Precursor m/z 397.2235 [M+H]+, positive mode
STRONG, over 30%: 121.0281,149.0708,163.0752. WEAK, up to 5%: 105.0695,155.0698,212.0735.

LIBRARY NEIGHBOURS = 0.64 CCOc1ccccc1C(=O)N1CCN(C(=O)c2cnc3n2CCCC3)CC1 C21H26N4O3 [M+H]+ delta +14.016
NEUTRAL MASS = 396.2161
CANDIDATE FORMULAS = C22H28N4O3 (+0.2 ppm), C12H26F2N10O3 (+1.2 ppm), C15H34ClN6O2P (-1.8 ppm), C12H29FN10O2S (-4.4 ppm); 32 CHNOPSFCl formulas within 5 ppm
FORMULA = C22H28N4O3
FRAGMENTS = 163.0752 C10H11O2+, 149.0708 C8H9N2O+, 121.0281 C7H5O2+
SMILES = CC(C)Oc1ccc(C(=O)N2CCN(C(=O)c3cnn4c3CCCC4)CC2)cc1
INSTRUMENT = Orbitrap ID-X
COLLISION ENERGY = 30% (normalized)
